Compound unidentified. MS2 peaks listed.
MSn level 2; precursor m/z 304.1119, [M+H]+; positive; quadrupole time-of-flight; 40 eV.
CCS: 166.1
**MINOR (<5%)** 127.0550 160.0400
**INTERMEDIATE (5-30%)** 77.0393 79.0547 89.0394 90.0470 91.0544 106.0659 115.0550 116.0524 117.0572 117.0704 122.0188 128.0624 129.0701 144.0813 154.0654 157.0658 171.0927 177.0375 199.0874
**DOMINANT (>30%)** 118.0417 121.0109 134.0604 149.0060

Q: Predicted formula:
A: C15H17N3O2S
Q: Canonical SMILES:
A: CC(SCc1cccc(C(N)=O)c1)c1nc(C2CC2)no1
